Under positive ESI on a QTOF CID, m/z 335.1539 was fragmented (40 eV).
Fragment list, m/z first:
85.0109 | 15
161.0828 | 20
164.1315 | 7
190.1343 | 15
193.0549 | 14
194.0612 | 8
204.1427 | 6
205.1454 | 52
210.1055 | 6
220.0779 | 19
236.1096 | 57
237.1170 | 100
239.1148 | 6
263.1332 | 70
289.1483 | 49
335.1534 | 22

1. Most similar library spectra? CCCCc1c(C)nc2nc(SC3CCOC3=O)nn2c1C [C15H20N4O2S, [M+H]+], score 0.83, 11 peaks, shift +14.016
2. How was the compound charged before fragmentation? [M+H]+
3. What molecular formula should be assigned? C16H22N4O2S
4. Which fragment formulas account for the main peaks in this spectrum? 263.1332 C13H19N4S+; 237.1170 C11H17N4S+; 205.1454 C11H17N4+
5. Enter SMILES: CCCCc1c(C)nc2nc(SC3CC(C)OC3=O)nn2c1C
